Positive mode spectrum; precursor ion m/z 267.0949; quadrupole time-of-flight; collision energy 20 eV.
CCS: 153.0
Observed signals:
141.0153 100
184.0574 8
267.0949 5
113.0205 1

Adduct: [M+H]+
Neutral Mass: 266.0867
Formula: C13H12F2N2O2
Precursor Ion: C13H13F2N2O2+
Groups: amide; benzene ring; aryl fluoride
Name: 2,5-difluoro-N-methyl-N-[(5-methyl-1,2-oxazol-3-yl)methyl]benzamide
Smiles: CN(Cc1cc(C)on1)C(=O)c1cc(F)ccc1F
